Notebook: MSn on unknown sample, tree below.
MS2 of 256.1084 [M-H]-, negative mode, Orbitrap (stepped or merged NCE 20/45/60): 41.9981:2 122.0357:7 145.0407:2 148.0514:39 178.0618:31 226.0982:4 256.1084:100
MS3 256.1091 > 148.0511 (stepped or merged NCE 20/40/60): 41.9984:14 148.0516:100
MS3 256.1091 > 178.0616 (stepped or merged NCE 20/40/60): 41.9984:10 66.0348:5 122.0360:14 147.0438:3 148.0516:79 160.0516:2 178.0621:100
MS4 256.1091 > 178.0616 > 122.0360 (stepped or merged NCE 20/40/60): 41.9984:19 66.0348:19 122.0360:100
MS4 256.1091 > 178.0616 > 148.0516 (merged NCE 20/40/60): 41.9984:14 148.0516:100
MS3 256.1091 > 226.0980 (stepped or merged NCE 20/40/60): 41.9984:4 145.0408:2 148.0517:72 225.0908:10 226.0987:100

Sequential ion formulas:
C14H14N3O2- -(C7H8O)-> C7H6N3O-
C14H14N3O2- -(C6H6)-> C8H8N3O2- -(C3H4O)-> C5H4N3O-
C14H14N3O2- -(C6H6)-> C8H8N3O2- -(CH2O)-> C7H6N3O-
C14H14N3O2- -(CH2O)-> C13H12N3O-
Formula	C14H15N3O2
Smiles	O=C(Nc1cc(C2CCCO2)n[nH]1)c1ccccc1
